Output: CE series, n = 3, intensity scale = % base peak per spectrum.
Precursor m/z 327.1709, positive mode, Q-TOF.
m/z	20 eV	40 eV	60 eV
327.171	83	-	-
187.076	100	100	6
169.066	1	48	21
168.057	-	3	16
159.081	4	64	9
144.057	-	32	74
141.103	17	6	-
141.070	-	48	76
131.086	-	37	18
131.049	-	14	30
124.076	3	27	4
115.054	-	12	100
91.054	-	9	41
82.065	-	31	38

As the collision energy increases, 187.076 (C12H11O2+) gives way to 115.054 (C9H7+) as the dominant ion.
Q: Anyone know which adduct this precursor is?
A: [M+H]+
Q: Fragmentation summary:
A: 187.076 C12H11O2+, 169.066 C12H9O+, 168.057 C12H8O+, 159.081 C11H11O+, 144.057 C10H8O+, 141.103 C7H13N2O+, 141.070 C11H9+, 131.086 C10H11+
Q: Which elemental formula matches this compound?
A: C19H22N2O3
Q: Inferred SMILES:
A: Cc1noc(C)c1CCNC(=O)C1CC12CCOc1ccccc12
